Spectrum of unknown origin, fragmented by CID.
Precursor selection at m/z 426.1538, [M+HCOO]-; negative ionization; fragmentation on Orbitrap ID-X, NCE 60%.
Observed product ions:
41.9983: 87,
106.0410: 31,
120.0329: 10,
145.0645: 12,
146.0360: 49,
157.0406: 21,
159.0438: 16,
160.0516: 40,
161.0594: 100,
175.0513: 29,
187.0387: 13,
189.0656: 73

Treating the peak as [M+HCOO]- leaves a neutral of 426.1538 - 44.9982 = 381.1556 Da.
My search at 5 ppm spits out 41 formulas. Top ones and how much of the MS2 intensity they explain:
C15H20FN7O4 -1.3 ppm, 100%
C18H19N7O3 +1.7 ppm, 100%
C16H21F2N7S +2.3 ppm, 100%
C16H24N5O4P -2.6 ppm, 100%
Fragment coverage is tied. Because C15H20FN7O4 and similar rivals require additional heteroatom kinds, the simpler C18H19N7O3 is chosen (+1.7 ppm; RDBE 13).
MS2 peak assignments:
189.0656 C8H7N5O-, loss of C11H13N2O4
175.0513 C9H7N2O2-, loss of C10H13N5O3
160.0516 C8H6N3O-, loss of C11H14N4O4
159.0438 C8H5N3O-, loss of C11H15N4O4
157.0406 C9H5N2O-, loss of C10H15N5O4
145.0645 C8H7N3-, loss of C11H13N4O5
41.9983 CNO-, loss of C18H20N6O4; cyanate
This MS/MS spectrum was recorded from COc1ccc(NC(=O)NCc2cccc(C(N)=O)c2)cc1-n1nnnc1C, which has the formula C18H19N7O3.
